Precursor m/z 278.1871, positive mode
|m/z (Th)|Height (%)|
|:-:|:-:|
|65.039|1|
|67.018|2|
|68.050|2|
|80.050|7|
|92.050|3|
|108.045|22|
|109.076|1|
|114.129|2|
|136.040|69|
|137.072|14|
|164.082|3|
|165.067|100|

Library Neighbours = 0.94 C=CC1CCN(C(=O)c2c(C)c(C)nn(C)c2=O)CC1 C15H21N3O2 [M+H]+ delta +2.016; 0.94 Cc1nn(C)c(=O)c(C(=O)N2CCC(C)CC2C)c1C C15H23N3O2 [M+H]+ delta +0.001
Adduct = [M+H]+
Neutral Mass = 277.1790
Formula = C15H23N3O2
Fragments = 165.067 C8H9N2O2+, 136.040 C7H6NO2+, 108.045 C6H6NO+
Groups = amide, long alkyl chain
Smiles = Cc1nn(C)c(=O)c(C(=O)N2CCCCCCC2)c1C
Instrument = Bruker timsTOF Pro 2
Collision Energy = 40 eV
Ccs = 162.6
